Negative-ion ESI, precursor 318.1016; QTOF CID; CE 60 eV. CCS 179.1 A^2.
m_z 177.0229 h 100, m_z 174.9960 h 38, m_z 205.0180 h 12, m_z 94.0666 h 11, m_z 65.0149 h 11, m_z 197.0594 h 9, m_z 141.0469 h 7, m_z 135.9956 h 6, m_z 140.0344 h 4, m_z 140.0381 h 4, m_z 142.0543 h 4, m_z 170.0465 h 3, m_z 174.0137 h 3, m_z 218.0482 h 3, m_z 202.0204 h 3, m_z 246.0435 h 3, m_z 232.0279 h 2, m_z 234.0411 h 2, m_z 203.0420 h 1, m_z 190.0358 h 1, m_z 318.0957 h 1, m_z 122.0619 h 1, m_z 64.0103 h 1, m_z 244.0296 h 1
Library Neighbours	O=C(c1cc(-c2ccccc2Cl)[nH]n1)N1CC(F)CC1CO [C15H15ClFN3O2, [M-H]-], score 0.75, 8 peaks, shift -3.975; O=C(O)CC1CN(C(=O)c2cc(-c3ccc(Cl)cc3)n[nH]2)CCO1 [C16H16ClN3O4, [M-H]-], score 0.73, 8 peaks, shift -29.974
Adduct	[M-H]-
Neutral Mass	319.1088
Formula	C16H18ClN3O2
Fragments	205.0180 C10H6ClN2O-; 177.0229 C9H6ClN2-; 94.0666 C6H8N-
Groups	amide, alcohol, benzene ring, pyrazole, aryl chloride
Smiles	CN(CC1(CO)CC1)C(=O)c1cc(-c2ccc(Cl)cc2)n[nH]1
